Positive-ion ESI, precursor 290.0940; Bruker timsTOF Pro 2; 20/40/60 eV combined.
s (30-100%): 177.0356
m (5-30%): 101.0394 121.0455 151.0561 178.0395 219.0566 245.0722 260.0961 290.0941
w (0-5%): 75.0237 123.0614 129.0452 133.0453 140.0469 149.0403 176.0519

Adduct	[M+H]+
Formula	C14H12FN3O3
Smiles	CCc1nonc1NC(=O)c1oc2ccc(F)cc2c1C
